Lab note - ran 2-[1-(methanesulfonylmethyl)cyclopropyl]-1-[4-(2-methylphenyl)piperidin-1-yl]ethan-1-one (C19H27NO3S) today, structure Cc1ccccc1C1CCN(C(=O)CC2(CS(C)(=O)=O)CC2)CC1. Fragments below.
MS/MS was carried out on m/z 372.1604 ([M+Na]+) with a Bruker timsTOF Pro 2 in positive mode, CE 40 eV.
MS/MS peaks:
- Dominant: 119.0470 [C6H8NaO+] 119.0845 [C9H11+] 159.1159 [C12H15+] 202.1231 [C13H16NO+] 270.1848 [C18H24NO+]
- Intermediate: 190.0490 221.0837 262.1538 273.0864
Ion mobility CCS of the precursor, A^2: 259.7
